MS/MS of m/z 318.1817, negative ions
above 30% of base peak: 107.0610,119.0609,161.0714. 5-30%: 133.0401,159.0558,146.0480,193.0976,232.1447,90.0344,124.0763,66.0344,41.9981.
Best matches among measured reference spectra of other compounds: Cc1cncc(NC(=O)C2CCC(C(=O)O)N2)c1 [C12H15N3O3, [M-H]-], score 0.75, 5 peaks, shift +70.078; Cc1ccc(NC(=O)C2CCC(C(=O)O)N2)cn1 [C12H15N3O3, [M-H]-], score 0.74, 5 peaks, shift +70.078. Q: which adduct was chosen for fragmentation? [M-H]-. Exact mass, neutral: 319.1896. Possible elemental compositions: C15H27F2N3S (-1.2 ppm), C17H25N3O3 (-1.9 ppm), C12H25F4N3O2 (+2.2 ppm), C17H28ClF2N (+3.6 ppm); 8 CHNOPSFCl formulas within 5 ppm. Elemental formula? C17H25N3O3. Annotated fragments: 232.1447 C13H18N3O-; 193.0976 C10H13N2O2-; 161.0714 C9H9N2O-; 159.0558 C9H7N2O-; 146.0480 C8H6N2O-; 133.0401 C7H5N2O-; 119.0609 C7H7N2-; 107.0610 C6H7N2-. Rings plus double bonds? 7. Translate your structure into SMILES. COC(C)C(=O)Nc1cccc(NC(=O)CCC2CCNC2)c1. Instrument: Orbitrap ID-X. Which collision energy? NCE 60.
